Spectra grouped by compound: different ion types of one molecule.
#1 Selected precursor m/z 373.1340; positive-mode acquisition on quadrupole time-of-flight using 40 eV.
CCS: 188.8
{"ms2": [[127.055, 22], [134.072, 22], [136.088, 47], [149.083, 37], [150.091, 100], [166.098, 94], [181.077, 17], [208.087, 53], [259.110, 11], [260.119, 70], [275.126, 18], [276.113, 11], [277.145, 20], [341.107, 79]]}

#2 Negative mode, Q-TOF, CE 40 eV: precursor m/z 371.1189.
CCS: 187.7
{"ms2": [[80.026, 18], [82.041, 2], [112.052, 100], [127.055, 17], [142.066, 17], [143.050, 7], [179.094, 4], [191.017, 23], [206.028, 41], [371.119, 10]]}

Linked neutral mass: 372.1267 from 373.1340 as [M+H]+; 372.1262 from 371.1189 as [M-H]-
{"formula": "C18H20N4O3S", "fragments": "from the [M-H]- precursor, 206.028 C10H8NO2S-; 191.017 C10H7O2S-; 127.055 C10H7-; 112.052 C4H6N3O-; 80.026 C3H2N3-", "smiles": "COCc1nc2n(n1)CCCC2NS(=O)(=O)c1ccc2ccccc2c1"}
